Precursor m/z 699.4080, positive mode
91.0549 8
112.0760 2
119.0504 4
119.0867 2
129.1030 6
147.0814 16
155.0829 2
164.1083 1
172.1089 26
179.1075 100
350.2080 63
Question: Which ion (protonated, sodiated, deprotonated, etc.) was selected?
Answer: [2M+H]+
Question: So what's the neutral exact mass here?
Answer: 349.2002
Question: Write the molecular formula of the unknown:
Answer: C18H27N3O4
Question: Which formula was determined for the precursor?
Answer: C36H55N6O8+
Question: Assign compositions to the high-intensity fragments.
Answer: 350.2080 C18H28N3O4+; 179.1075 C11H15O2+; 172.1089 C7H14N3O2+; 147.0814 C10H11O+; 129.1030 C6H13N2O+; 119.0504 C8H7O+; 91.0549 C7H7+
Question: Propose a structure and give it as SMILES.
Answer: CCOc1ccc(C(COC)NC(=O)NC2CCC(=O)N(C)C2)cc1
Question: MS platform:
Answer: Bruker timsTOF Pro 2
Question: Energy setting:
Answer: 20/40/60 eV combined
Question: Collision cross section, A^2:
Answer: 262.9
